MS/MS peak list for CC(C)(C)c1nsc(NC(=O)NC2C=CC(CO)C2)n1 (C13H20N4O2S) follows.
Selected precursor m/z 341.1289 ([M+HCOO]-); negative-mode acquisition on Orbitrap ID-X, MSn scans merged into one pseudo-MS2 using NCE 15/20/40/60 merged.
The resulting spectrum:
295.1227:39% C13H19N4O2S-
156.0599:100% C6H10N3S-
41.0144:36% CHN2-
